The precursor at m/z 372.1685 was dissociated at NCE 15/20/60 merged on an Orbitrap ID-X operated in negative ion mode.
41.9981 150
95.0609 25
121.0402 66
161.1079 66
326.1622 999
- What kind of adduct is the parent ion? [M+HCOO]-
- Formula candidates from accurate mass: C17H21N5O2 (+2.4 ppm), C13H29NO6S (-3.9 ppm), C9H25N7O4S (+4.4 ppm); 15 CHNOPSFCl formulas within 5 ppm
- What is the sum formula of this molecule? C17H21N5O2
- Give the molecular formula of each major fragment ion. 326.1622 C17H20N5O2-, 161.1079 C10H13N2-, 121.0402 C6H5N2O-, 41.9981 CNO-
- Which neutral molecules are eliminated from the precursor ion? CH2O2 (formic acid from the adduct) to 326.1622
- Any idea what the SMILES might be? Cn1nccc1C12CCC(C1)C2C(=O)NCCc1cnc(=O)[nH]c1
